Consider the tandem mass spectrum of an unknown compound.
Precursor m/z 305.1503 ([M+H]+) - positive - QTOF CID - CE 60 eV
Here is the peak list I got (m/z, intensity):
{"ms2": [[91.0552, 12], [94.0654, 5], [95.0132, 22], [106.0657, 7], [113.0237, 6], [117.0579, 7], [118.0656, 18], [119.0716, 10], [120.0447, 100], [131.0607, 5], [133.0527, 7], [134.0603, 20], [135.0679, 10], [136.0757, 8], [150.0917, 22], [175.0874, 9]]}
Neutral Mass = 304.1423
Precursor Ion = C16H21N2O4+
Fragments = 150.0917 C9H12NO+, 134.0603 C8H8NO+, 120.0447 C7H6NO+, 118.0656 C8H8N+, 95.0132 C5H3O2+
Formula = C16H20N2O4
Rdbe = 8
Groups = carboxylic acid; amide; methoxy; aniline nitrogen; benzene ring; piperazine
Smiles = c1(OC)ccccc1N1CCN(C(=O)C2(C(=O)O)CC2)CC1
